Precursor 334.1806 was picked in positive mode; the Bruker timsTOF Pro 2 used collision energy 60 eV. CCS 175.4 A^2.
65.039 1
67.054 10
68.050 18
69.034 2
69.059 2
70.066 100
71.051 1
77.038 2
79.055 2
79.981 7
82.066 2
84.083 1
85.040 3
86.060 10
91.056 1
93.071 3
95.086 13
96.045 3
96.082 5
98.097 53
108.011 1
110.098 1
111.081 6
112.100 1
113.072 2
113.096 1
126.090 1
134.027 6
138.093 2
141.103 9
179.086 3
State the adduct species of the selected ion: [M+H]+. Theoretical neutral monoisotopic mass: 333.1722. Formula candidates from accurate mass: C14H27N3O4S (+3.3 ppm), C17H24ClN5 (+3.9 ppm), C14H28ClN5S (-6.2 ppm), C20H22F3N (+8.7 ppm), C10H20F5N7 (+9.9 ppm); 33 CHNOPSFCl formulas within 10 ppm. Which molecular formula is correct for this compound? C14H27N3O4S. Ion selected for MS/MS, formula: C14H28N3O4S+. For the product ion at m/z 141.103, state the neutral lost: C7H15NO3S. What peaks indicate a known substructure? 70.066 = pyrrolinium (proline/pyrrolidine immonium). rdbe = 3. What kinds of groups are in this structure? sulfonamide; urea; pyrrolidine. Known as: 3-(ethylsulfamoyl)-N-[2-(oxan-2-yl)ethyl]pyrrolidine-1-carboxamide. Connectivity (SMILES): CCNS(=O)(=O)C1CCN(C(=O)NCCC2CCCCO2)C1.
